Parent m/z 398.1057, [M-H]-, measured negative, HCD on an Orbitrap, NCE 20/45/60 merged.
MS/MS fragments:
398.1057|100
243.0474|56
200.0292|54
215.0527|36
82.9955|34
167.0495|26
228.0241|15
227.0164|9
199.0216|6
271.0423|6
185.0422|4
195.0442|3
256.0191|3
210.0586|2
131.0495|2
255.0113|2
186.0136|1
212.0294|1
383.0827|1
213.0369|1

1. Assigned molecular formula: C21H21NO5S
2. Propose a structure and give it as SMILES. COc1cccc(C2C(C(=O)c3cccs3)=C(O)C(=O)N2CC2CCCO2)c1
3. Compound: 4-hydroxy-2-(3-methoxyphenyl)-1-(oxolan-2-ylmethyl)-3-(thiophene-2-carbonyl)-2H-pyrrol-5-one
